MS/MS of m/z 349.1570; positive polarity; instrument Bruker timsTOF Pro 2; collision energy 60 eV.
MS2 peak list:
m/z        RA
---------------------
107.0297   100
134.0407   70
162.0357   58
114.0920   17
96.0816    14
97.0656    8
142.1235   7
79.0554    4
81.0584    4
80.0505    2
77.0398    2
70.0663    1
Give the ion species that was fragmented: [M+H]+
What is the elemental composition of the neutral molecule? C18H21FN2O4
Structure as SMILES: CCOC1CC(NC(=O)c2cc3cc(F)ccc3[nH]2)(C(=O)O)C1(C)C
